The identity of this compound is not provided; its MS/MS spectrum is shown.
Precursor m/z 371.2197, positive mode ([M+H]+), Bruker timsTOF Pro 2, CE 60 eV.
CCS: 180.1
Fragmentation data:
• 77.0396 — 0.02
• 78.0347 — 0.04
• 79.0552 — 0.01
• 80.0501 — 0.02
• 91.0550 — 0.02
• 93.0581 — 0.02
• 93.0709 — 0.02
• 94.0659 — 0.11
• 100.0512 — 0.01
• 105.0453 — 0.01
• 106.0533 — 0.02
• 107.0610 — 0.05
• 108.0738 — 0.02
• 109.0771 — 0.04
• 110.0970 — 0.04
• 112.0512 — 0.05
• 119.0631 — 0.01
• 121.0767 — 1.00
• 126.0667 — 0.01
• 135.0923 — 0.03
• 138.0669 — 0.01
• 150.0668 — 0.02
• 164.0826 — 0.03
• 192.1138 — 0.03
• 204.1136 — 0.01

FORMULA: C19H26N6O2
SMILES: CN(CCC(=O)N1CCC(C2CC2)C1c1n[nH]c(=O)n1C)c1ccncc1
